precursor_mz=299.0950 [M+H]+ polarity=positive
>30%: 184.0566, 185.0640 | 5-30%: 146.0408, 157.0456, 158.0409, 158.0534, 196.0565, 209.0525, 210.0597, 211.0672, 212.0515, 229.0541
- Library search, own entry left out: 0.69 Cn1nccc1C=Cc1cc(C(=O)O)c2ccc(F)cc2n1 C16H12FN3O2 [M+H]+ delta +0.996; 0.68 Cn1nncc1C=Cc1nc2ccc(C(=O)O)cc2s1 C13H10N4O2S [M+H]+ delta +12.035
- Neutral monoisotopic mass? 298.0866
- Molecular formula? C15H11FN4O2
- Propose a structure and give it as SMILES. Cn1nncc1C=Cc1cc(C(=O)O)c2ccc(F)cc2n1
- Instrument: Bruker timsTOF Pro 2
- Energy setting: 60 eV
- Collision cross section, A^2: 174.9
